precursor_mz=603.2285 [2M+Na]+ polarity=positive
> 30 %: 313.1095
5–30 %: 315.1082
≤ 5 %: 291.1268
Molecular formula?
C14H18N4OS
Assign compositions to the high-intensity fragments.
313.1095 C14H18N4NaOS+
Instrument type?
Bruker timsTOF Pro 2
Collision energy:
20/40/60 eV combined
CCS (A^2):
229.7
